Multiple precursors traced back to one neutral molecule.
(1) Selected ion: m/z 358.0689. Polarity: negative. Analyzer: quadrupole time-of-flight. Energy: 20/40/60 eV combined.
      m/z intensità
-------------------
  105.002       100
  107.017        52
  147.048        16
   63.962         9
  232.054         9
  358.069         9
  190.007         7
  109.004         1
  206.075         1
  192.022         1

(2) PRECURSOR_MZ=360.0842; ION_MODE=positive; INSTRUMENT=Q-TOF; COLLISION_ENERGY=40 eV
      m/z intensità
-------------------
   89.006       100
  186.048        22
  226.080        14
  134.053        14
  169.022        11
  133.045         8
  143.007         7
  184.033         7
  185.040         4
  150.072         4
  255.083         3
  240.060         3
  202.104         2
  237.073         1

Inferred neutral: 359.0762 from 358.0689 as [M-H]-, 359.0769 from 360.0842 as [M+H]+
{"formula": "C16H19ClFNO3S", "fragments": "from the [M+H]+ precursor, 226.080 C12H14ClFN+, 186.048 C9H10ClFN+, 169.022 C9H7ClF+, 134.053 C9H7F+, 89.006 C3H5OS+", "smiles": "CC(C)(C(=O)NC1CC1c1c(F)cccc1Cl)S(=O)(=O)C1CC1"}
